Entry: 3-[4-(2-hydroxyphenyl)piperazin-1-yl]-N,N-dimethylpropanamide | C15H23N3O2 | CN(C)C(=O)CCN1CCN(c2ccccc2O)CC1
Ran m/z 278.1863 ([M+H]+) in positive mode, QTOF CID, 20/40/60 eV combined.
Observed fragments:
high (over 30%): 191.119 [C11H15N2O+] / 278.187 [C15H24N3O2+]
mid (5 to 30%): 120.045 [C7H6NO+] / 148.076 [C9H10NO+] / 176.095 [C10H12N2O+]
low (up to 5%): 70.066 [C4H8N+]
CCS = 167.7
